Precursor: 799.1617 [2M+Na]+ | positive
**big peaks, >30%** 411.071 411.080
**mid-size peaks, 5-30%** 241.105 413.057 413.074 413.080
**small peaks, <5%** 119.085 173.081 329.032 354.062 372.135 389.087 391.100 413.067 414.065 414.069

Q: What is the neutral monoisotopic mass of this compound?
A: 388.0873
Q: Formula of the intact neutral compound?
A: C17H17ClN6OS
Q: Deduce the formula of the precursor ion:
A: C34H34Cl2N12NaO2S2+
Q: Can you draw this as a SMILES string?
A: Cc1nc(-c2ccc(Cl)cc2)sc1C(=O)NC(C)c1nnnn1C1CC1
Q: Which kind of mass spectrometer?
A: Bruker timsTOF Pro 2
Q: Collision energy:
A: 40 eV
Q: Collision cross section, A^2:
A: 274.6
